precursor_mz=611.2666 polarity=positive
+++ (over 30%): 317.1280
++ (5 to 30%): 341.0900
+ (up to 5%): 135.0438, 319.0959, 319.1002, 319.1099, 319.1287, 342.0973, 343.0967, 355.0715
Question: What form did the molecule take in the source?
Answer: [2M+Na]+
Question: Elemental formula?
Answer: C15H19FN2O3
Question: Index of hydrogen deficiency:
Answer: 7
Question: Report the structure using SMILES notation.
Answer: COC(=O)Nc1cc(NC(=O)C2CCCCC2)ccc1F
Question: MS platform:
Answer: Bruker timsTOF Pro 2
Question: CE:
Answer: 40 eV
Question: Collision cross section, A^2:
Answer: 235.3
